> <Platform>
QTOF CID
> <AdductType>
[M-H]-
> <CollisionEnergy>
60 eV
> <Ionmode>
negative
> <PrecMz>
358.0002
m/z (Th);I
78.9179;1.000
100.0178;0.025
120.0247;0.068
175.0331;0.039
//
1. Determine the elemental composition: C16H11BrFN3O
2. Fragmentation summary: 78.9179 Br-
3. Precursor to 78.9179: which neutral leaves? C16H10FN3O
4. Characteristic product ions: 78.9179 = bromide
5. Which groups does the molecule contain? amide, benzene ring, pyrazole, aryl fluoride, aryl bromide
6. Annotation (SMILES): O=C(Nc1cnn(-c2ccccc2F)c1)c1cccc(Br)c1
